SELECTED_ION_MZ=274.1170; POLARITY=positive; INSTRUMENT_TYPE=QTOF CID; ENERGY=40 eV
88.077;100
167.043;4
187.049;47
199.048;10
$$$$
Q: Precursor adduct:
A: [M+H]+
Q: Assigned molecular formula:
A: C12H14F3N3O
Q: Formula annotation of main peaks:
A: 199.048 C9H6F3N2+, 187.049 C8H6F3N2+, 88.077 C4H10NO+
Q: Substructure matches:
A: alcohol, tertiary amine, benzene ring, imidazole, trifluoromethyl
Q: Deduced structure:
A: CN(CCO)Cc1nc2cc(C(F)(F)F)ccc2[nH]1
Q: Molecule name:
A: 2-[methyl({[5-(trifluoromethyl)-1H-1,3-benzodiazol-2-yl]methyl})amino]ethan-1-ol
